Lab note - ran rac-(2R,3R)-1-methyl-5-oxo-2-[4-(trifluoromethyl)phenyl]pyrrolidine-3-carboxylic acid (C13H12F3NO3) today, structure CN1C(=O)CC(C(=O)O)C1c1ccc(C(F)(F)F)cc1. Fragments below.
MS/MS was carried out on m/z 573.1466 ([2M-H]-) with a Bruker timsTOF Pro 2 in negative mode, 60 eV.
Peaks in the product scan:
strong (>30%): 185.059 [C10H8F3-] 165.052 [C10H7F2-]
medium (5-30%): 145.046
weak (<5%): 214.048 [C10H7F3NO-]
Collision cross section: 226.9
